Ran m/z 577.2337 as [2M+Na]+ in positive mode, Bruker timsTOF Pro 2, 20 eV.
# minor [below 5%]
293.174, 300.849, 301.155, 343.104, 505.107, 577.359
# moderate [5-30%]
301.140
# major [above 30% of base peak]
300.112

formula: C17H15N3O
